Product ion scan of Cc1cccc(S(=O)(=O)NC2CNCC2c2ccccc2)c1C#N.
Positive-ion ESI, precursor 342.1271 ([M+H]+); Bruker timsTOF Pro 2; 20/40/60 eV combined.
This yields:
质荷比,相对强度,归属
77.039,2,C6H5+
91.055,13,C7H7+
103.055,5,C8H7+
104.055,3,
115.055,7,C9H7+
117.068,16,C9H9+
118.067,4,
127.055,15,C10H7+
128.062,43,C10H8+
129.070,60,C10H9+
144.081,4,C10H10N+
146.097,57,C10H12N+
342.128,100,C18H20N3O2S+
Ion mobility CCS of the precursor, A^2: 179.8
